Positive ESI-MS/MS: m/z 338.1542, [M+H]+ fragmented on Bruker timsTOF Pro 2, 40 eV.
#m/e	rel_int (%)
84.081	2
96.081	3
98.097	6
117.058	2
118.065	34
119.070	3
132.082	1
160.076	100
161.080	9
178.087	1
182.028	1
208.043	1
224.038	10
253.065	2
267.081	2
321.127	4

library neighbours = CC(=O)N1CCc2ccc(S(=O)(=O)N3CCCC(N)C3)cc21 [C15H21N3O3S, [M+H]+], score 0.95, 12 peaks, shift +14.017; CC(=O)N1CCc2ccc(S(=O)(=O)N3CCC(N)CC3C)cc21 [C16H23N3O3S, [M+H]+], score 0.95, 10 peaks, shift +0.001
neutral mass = 337.1460
formula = C16H23N3O3S
groups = amide; primary amine; sulfonamide; benzene ring; piperidine
smiles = CC(=O)N1CCc2ccc(S(=O)(=O)N3CCCCC3CN)cc21
